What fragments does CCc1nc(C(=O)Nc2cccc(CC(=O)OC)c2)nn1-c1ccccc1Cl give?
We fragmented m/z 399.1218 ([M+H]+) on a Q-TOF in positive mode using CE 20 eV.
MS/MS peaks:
above 30% of base peak: 399.122 [C20H20ClN4O3+]; 339.101 [C18H16ClN4O+]
5-30%: 234.043 [C11H9ClN3O+]; 367.096 [C19H16ClN4O2+]; 381.112 [C20H18ClN4O2+]
below 5%: 252.054
CCS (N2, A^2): 204.3
